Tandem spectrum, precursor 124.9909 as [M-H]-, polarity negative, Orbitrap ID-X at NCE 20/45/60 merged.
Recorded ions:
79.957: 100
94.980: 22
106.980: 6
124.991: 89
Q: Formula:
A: C2H6O4S
Q: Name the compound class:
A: Organic acids and derivatives > Organic sulfonic acids and derivatives > Organosulfonic acids and derivatives
Q: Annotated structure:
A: O=S(=O)(O)CCO
Q: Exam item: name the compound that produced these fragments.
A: Isethionic acid
